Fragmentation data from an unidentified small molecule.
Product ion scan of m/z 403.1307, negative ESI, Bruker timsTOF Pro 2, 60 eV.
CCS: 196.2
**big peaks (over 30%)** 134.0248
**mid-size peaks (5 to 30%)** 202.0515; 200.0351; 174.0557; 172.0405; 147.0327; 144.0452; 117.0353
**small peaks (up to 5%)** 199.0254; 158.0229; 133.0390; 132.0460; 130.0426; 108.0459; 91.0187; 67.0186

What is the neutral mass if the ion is [M-H]-? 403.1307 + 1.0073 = 404.1380 Da.
10 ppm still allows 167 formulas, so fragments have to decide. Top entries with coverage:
C16H20N8O3S +0.2 ppm, 100%
C14H22F2N8S2 +0.7 ppm, 100%
C20H21FN2O6 -1.0 ppm, 100%
C23H20N2O5 +1.9 ppm, 98%
Tied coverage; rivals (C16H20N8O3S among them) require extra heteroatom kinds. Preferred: C23H20N2O5, +1.9 ppm, RDBE 15.
Sub-formulas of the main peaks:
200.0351 C11H6NO3-, loss of C12H13NO2
172.0405 C10H6NO2-, loss of C13H13NO3
144.0452 C9H6NO-, loss of C14H13NO4
134.0248 C7H4NO2-, loss of C16H15NO3
117.0353 C8H5O-, loss of C15H14N2O4
Substructures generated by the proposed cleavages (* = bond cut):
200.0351 *Oc1cccc(NC(=O)c2ccco2)c1
172.0405 *C(=O)NC(*)c1cc2ccccc2o1
144.0452 *NC(*)c1cc2ccccc2o1
134.0248 *Oc1cccc(NC(*)=O)c1
Identified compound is N-[3-({[1-(1-benzofuran-2-yl)ethyl]carbamoyl}methoxy)phenyl]furan-2-carboxamide; C23H20N2O5; CC(NC(=O)COc1cccc(NC(=O)c2ccco2)c1)c1cc2ccccc2o1
